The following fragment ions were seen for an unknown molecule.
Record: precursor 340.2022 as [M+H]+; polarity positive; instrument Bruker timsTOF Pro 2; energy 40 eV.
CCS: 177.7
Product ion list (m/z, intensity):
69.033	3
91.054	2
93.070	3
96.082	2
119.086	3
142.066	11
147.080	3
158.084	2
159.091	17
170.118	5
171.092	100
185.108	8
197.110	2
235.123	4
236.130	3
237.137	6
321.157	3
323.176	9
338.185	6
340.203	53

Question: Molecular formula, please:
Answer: C20H25N3O2
Question: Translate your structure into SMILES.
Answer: Cc1cc2ccccc2nc1N1CCC(C2OCCC2C(N)=O)CC1
